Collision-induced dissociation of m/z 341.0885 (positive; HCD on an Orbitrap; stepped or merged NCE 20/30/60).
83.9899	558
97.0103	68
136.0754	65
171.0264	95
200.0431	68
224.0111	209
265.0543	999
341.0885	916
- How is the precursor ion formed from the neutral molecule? [M+H]+
- Neutral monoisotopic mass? 340.0816
- Best-fit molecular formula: C17H16N4S2
- Key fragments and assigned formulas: 265.0543 C14H9N4S+
- Compute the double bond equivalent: 12
- SMILES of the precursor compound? CCCSCc1nnc2sc(-c3ccc4ccccc4c3)nn12
